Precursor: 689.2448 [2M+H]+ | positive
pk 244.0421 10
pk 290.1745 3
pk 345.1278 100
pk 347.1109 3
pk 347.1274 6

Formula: C18H20N2O3S
Precursor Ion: C36H41N4O6S2+
Instrument: Bruker timsTOF Pro 2
Collision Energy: 40 eV
Ccs: 268.9
